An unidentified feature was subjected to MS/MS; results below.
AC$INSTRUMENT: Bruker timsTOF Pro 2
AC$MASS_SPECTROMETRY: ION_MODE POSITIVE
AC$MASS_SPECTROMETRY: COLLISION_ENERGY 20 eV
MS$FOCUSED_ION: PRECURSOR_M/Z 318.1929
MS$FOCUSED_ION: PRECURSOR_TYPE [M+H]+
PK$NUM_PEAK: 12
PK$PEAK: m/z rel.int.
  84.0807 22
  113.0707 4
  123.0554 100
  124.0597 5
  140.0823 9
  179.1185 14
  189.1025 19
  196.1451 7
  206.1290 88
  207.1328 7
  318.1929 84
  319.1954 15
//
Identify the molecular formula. C16H23N5O2. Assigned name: N-[(1S,2R)-2-[(1-ethyl-1H-pyrazol-4-yl)oxy]cyclopentyl]-4,5-dimethyl-1H-pyrazole-3-carboxamide. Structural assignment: CCn1cc(OC2CCCC2NC(=O)c2n[nH]c(C)c2C)cn1.
